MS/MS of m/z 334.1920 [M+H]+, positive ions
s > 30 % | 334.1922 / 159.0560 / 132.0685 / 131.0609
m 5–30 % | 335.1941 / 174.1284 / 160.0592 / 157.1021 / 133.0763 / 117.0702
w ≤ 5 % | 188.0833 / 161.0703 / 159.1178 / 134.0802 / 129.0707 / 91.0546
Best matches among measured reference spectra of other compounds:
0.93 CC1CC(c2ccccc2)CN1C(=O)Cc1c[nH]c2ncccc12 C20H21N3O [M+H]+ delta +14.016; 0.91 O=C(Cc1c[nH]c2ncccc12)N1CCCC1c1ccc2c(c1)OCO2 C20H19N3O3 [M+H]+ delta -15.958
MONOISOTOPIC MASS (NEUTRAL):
333.1841
Which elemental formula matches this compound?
C21H23N3O
Main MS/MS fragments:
159.0560 C9H7N2O+; 132.0685 C8H8N2+; 131.0609 C8H7N2+
Report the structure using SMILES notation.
CC1(C)C(c2ccccc2)CCN1C(=O)Cc1c[nH]c2ncccc12
Instrument:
Bruker timsTOF Pro 2
CE:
40 eV
CCS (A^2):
191.0
